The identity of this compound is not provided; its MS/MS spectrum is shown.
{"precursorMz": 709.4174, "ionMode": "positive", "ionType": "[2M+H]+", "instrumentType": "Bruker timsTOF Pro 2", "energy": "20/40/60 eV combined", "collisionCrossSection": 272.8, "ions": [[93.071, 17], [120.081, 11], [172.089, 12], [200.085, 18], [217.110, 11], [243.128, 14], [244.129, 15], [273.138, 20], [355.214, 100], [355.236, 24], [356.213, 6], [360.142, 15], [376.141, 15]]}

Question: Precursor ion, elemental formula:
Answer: C40H53N8O4+
Question: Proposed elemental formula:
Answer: C20H26N4O2
Question: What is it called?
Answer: 3-[(1-methyl-1H-pyrazol-4-yl)amino]-N-{6-oxaspiro[4.5]decan-9-yl}benzamide
Question: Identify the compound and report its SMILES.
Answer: Cn1cc(Nc2cccc(C(=O)NC3CCOC4(CCCC4)C3)c2)cn1
